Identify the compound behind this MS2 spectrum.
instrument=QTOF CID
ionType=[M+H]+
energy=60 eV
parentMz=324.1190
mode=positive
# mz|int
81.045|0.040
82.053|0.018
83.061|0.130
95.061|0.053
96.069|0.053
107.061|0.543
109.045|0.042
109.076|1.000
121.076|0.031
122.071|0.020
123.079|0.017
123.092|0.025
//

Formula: C15H18FN3O2S
Name: 2-[1-(3-fluoro-2-methylbenzenesulfonyl)pyrrolidin-3-yl]-1-methyl-1H-imidazole
Smiles: c1(S(=O)(=O)N2CCC(c3nccn3C)C2)cccc(F)c1C
